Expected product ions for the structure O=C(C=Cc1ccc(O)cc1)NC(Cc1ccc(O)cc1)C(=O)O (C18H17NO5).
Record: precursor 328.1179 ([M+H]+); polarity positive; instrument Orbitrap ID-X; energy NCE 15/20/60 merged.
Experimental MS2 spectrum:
strong (>30%): 119.0489 147.0439
medium (5-30%): 91.0540
